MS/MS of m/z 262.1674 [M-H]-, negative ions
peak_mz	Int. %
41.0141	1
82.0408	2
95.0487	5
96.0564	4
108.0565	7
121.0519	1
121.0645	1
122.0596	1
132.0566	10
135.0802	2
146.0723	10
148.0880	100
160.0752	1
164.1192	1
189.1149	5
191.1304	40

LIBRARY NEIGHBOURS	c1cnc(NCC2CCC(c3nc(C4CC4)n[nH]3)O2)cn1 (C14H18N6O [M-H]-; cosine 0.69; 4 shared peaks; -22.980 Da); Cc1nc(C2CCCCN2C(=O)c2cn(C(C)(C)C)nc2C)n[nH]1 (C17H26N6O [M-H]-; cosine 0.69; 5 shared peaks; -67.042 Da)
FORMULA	C13H21N5O
RDBE	6
SMILES	N1(C(=O)NCC)CC(c2n[nH]c(C)n2)C(C2CC2)C1
INSTRUMENT	Orbitrap ID-X
COLLISION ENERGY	NCE 60
